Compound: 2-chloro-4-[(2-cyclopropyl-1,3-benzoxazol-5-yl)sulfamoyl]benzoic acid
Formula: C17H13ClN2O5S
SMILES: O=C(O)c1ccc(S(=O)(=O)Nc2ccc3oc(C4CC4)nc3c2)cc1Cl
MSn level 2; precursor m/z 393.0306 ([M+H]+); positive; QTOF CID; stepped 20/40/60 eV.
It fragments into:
{"mass": [107.037, 145.077, 174.079, 311.059, 393.032], "intensity": [19, 14, 100, 23, 66], "ann": ["", "C9H9N2+", "C10H10N2O+", "", "C17H14ClN2O5S+"]}
Collision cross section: 180.9
